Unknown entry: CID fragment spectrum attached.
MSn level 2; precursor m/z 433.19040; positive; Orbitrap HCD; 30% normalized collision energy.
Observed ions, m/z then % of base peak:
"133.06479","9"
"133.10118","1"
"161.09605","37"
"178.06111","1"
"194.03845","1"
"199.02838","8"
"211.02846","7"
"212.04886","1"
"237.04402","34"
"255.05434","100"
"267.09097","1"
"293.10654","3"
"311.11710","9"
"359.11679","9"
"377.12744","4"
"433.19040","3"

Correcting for [M+H]+, the parent compound comes out at 433.19040 - 1.0073 = 432.1831 Da.
Mass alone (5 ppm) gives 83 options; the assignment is C21H28N4O4S, error 0.0 ppm, RDBE 10.
Annotated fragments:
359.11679 C17H19N4O3S+, loss of C4H10O
255.05434 C9H11N4O3S+, loss of C12H18O
237.04402 C9H9N4O2S+, loss of C12H20O2
161.09605 C11H13O+, loss of C10H16N4O3S
133.06479 C9H9O+, loss of C12H20N4O3S
Hence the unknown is CCc1ccc(OCC(O)Cn2c(SC(C)CC)nc3c2c(=O)[nH]c(=O)n3C)cc1, corresponding to C21H28N4O4S.
